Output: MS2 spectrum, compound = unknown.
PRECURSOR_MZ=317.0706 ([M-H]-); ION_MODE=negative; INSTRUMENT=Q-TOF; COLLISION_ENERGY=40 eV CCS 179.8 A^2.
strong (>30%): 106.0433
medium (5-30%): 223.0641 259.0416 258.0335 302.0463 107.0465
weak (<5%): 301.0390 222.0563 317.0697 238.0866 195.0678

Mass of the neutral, [M-H]- basis: 317.0706 + 1.0073 = 318.0779 Da
Taking C16H15ClN2O3 from the 76 candidates at 10 ppm (+2.4 ppm error, RDBE 10).
How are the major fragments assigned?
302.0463 C15H11ClN2O3-, loss of a methyl radical (CH3)
301.0390 C15H10ClN2O3-, loss of CH4
259.0416 C14H10ClNO2-, loss of C2H4NO
258.0335 C14H9ClNO2-, loss of C2H5NO
The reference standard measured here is N-(3-carbamoyl-4-chlorophenyl)-3-methoxy-4-methylbenzamide, C16H15ClN2O3, COc1cc(C(=O)Nc2ccc(Cl)c(C(N)=O)c2)ccc1C.
